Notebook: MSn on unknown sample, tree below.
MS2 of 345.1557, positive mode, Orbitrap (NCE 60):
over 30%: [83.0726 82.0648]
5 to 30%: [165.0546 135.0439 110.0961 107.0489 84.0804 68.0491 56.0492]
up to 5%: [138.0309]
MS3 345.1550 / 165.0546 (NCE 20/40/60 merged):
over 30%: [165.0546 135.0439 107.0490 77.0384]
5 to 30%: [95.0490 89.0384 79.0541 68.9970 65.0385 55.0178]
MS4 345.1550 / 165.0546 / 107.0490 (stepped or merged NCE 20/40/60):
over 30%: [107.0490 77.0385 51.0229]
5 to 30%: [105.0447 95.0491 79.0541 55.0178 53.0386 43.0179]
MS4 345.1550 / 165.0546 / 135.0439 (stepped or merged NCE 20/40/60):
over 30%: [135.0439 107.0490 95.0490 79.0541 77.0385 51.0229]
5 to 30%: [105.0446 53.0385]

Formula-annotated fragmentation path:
C17H21N4O4+, minus C8H12N4O gives C9H9O3+, minus C2H2O2 gives C7H7O+
C17H21N4O4+, minus C8H12N4O gives C9H9O3+, minus CH2O gives C8H7O2+
Adduct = [M+H]+
Formula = C17H20N4O4
Smiles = CC(Oc1ccc2c(c1)OCO2)C(=O)N1CCC(n2nccn2)CC1
